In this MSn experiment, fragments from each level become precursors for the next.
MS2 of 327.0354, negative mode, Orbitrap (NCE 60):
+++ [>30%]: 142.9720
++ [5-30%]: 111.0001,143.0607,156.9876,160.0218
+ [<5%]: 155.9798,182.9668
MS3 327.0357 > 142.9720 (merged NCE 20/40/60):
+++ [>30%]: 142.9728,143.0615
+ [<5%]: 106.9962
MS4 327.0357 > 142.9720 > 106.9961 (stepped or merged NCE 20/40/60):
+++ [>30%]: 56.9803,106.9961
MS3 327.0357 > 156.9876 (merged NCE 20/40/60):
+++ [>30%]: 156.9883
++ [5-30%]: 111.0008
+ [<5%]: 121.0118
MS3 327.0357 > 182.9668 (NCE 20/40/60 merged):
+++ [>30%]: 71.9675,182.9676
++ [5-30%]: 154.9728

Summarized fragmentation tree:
C17H12ClN2OS- -(C11H8N2O)-> C6H4ClS- -(ClH)-> C6H3S-
C17H12ClN2OS- -(C10H6N2O)-> C7H6ClS-
C17H12ClN2OS- -(C9H8N2)-> C8H4ClOS-
1. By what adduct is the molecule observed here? [M-H]-
2. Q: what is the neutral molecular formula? C17H13ClN2OS
3. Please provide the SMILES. S(CC(=O)Nc1cccc2ncccc12)c1ccc(Cl)cc1
4. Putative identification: 2-[(4-chlorophenyl)sulfanyl]-N-(5-quinolinyl)acetamide
